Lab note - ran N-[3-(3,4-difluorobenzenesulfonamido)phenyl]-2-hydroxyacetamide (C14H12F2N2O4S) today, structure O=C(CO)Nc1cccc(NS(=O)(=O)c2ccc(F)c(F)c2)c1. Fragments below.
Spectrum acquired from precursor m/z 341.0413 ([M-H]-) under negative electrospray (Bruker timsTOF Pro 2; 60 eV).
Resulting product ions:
"66.034","3"  "91.030","4"  "93.014","7"  "106.054","15"  "107.061","100"  "113.021","66"  "117.045","7"  "117.049","2"  "119.062","2"  "128.032","27"  "129.015","8"  "135.056","4"  "152.032","5"  "176.983","14"  "191.994","35"  "217.059","8"  "219.074","4"  "283.035","2"
CCS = 171.9
